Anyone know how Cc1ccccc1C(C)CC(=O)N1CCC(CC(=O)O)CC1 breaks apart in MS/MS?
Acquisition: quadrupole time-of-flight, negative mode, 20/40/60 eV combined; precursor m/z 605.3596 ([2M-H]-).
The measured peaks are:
below 5%: m/z 159.0817 [C11H11O-]
5-30%: m/z 142.0872 [C7H12NO2-],258.1865 [C17H24NO-]
above 30% of base peak: m/z 302.1768 [C18H24NO3-]
